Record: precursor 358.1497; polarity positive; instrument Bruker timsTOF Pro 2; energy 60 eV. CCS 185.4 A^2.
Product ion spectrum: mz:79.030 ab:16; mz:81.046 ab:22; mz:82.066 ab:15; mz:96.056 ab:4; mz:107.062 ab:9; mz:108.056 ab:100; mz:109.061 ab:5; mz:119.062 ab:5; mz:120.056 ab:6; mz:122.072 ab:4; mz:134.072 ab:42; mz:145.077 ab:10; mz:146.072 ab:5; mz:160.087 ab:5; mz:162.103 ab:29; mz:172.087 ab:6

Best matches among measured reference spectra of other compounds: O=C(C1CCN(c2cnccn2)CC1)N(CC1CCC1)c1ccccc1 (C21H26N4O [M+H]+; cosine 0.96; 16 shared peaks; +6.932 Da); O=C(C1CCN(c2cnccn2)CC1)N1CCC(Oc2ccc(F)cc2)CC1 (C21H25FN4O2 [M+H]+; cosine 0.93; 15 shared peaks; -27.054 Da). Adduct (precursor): [M+H]+. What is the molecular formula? C15H18F3N5O2. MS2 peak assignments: 172.087 C10H10N3+; 162.103 C9H12N3+; 160.087 C9H10N3+; 146.072 C8H8N3+; 82.066 C5H8N+. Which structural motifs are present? amide; lactam; piperidine; trifluoromethyl. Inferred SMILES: O=C1CN(C(=O)C2CCN(c3cnccn3)CC2)CN1CC(F)(F)F.
